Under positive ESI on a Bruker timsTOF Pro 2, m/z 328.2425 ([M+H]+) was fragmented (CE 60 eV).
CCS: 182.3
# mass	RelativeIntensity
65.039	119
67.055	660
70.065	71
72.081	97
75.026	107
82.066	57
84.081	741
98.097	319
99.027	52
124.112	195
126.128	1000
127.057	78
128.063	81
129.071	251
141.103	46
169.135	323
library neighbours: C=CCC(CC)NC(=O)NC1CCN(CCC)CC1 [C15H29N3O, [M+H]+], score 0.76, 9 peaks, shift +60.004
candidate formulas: C12H28F3N7 (-1.8 ppm), C17H33N3OS (+2.4 ppm), C14H31F2N3O3 (+5.7 ppm), C19H31F2NO (-6.6 ppm); 10 CHNOPSFCl formulas within 10 ppm
formula: C17H33N3OS
fragments: 169.135 C9H17N2O+, 126.128 C8H16N+, 124.112 C8H14N+, 98.097 C6H12N+, 84.081 C5H10N+, 75.026 C3H7S+, 67.055 C5H7+, 65.039 C5H5+
rdbe: 3
groups: tertiary amine, urea, thioether, piperidine
smiles: CCCN1CCC(NC(=O)N(C)C2CCC(SCC)C2)CC1
